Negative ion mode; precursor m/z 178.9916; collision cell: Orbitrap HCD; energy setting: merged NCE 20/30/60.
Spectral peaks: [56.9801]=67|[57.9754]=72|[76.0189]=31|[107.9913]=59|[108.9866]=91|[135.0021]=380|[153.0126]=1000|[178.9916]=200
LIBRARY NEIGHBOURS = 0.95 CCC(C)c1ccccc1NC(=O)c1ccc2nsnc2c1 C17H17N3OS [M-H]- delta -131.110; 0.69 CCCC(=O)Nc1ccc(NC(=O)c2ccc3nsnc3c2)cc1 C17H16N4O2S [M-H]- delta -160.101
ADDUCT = [M-H]-
CANDIDATE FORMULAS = C6H6ClFO3 (-0.4 ppm), C7H4N2O2S (-2.6 ppm), C4H2F2N2O4 (+3.4 ppm); 4 CHNOPSFCl formulas within 5 ppm
FORMULA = C7H4N2O2S
FRAGMENTS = 135.0021 C6H3N2S-
SMILES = O=C(O)c1ccc2nsnc2c1
